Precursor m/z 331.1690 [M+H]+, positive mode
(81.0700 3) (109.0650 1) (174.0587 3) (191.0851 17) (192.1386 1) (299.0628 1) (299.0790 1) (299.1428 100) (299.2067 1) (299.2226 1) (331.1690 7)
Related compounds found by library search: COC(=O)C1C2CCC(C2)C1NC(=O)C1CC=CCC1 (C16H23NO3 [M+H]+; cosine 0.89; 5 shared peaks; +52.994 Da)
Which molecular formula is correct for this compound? C15H26N2O4S
Main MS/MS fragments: 299.1428 C14H23N2O3S+; 191.0851 C7H15N2O2S+
Top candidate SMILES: C1=CCCC(C(=O)NCC2(OC)CCN(S(C)(=O)=O)CC2)C1
Instrument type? Orbitrap ID-X
Which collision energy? NCE 15
